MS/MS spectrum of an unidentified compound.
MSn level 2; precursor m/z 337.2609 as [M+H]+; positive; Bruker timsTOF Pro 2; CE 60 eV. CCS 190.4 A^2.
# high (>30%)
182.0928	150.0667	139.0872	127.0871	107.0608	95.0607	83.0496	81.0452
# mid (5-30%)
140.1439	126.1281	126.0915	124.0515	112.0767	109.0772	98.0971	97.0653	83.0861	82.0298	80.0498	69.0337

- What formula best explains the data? C18H32N4O2
- What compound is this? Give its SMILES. COCCn1cc(CNC(=O)N2CCC(C)(C)CC(C)(C)C2)cn1
